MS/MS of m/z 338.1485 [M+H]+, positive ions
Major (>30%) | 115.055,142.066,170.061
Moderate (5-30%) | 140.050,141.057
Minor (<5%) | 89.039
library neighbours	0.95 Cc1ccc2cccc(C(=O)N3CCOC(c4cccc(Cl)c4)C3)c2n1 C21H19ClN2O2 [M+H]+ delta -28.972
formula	C17H18F3N3O
fragments	170.061 C11H8NO+; 142.066 C10H8N+; 140.050 C10H6N+
smiles	Cc1ccc2cccc(C(=O)N3CC(N)CCC3C(F)(F)F)c2n1
instrument	Bruker timsTOF Pro 2
collision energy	60 eV
ccs	172.9
